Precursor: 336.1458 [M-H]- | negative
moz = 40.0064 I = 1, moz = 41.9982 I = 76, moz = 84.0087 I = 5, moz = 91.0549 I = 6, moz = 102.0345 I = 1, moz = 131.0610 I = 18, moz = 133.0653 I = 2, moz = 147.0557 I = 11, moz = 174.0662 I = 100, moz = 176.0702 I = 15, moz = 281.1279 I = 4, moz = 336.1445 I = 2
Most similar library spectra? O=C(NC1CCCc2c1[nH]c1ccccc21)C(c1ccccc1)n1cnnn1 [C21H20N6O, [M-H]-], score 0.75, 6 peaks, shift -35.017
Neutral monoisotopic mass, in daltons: 337.1539
Molecular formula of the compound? C18H19N5O2
Q: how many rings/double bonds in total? 12
Deduced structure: O=C(NC(CO)Cc1ccccc1)C(c1ccccc1)n1cnnn1
Instrument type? Orbitrap ID-X, MSn scans merged into one pseudo-MS2
Which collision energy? stepped or merged NCE 15/20/40/60
